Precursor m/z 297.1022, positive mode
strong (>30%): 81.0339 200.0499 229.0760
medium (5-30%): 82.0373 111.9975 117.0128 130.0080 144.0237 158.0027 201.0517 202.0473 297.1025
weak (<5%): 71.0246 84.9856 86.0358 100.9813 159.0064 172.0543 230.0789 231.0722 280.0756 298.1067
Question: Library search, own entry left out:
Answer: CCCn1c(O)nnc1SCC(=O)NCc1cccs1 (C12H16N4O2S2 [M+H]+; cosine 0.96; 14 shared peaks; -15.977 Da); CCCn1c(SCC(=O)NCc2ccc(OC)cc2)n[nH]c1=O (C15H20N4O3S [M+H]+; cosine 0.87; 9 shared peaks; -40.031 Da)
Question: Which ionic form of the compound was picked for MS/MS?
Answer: [M+H]+
Question: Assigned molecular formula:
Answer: C12H16N4O3S
Question: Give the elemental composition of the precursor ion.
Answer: C12H17N4O3S+
Question: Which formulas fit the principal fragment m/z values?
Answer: 229.0760 C8H13N4O2S+, 200.0499 C7H10N3O2S+, 158.0027 C4H4N3O2S+, 130.0080 C3H4N3OS+, 81.0339 C5H5O+
Question: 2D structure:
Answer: c1ccoc1CNC(=O)CSc1nnc(O)n1CCC
Question: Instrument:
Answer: Bruker timsTOF Pro 2
Question: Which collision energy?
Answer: stepped 20/40/60 eV
Question: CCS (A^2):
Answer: 169.9
